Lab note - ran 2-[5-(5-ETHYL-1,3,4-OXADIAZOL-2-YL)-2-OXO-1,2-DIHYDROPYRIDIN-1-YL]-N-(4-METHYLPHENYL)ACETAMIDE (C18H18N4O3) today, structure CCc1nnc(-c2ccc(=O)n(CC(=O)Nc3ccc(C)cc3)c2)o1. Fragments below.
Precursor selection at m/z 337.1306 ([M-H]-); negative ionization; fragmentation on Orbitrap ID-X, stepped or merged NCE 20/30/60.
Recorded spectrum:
41.9979:115 119.0243:120 120.0447:180 132.0319:112 133.0397:308 148.0506:126 158.0601:140 176.0706:144 190.0612:96 204.0767:999 337.1294:327
